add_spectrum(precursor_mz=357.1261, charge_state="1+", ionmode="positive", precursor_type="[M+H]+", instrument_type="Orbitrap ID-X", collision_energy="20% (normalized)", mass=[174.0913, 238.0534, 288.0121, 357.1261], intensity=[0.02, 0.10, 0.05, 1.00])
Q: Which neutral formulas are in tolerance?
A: C17H22F2N2S2 (-1.2 ppm), C19H20N2O3S (-1.8 ppm), C10H22FN6O3PS (-2.1 ppm), C12H22F5O4P (+3.5 ppm), C14H23F3N2OS2 (-4.4 ppm); 52 CHNOPSFCl formulas within 5 ppm
Q: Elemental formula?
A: C19H20N2O3S
Q: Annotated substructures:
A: amide; sulfonamide; benzene ring; pyrrolidine
Q: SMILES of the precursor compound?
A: O=C(c1ccc(S(=O)(=O)N2CCCC2)cc1)N1CCc2ccccc21
